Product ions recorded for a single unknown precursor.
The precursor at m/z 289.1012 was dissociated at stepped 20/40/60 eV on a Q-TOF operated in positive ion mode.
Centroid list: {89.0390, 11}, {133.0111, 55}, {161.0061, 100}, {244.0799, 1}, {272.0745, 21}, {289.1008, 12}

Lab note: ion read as [M+H]+, so M = 289.1012 - 1.0073 = 288.0939 Da.
Elemental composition C15H16N2O2S (+2.3 ppm, RDBE 9), picked from 42 formulas within 10 ppm.
Fragment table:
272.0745 C15H14NO2S+, loss of ammonia (H3N)
161.0061 C9H5OS+, loss of C6H12N2O
133.0111 C8H5S+, loss of C7H12N2O2
Fragment-to-structure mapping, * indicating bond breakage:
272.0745 *C(=O)C1CCCN(C(=O)c2ccc3sccc3c2)C1
161.0061 *C(=O)c1ccc2sccc2c1
133.0111 *c1ccc2sccc2c1
Identification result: 1-(1-benzothiophene-5-carbonyl)piperidine-3-carboxamide (C15H16N2O2S) with SMILES NC(=O)C1CCCN(C(=O)c2ccc3sccc3c2)C1.
